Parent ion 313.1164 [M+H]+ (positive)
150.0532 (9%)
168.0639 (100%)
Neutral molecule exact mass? 312.1086
Formula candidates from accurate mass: C10H18F6N2S (-1.2 ppm), C15H15F3N2O2 (+1.8 ppm), C10H18F2N4O3S (+7.5 ppm); 52 CHNOPSFCl formulas within 10 ppm
Top-ranked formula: C15H15F3N2O2
Tentative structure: OC1(C(F)(F)F)CCN(Cc2cc(-c3ccccc3)on2)C1
Instrument: Bruker timsTOF Pro 2
CE: 40 eV
Collision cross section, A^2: 170.5
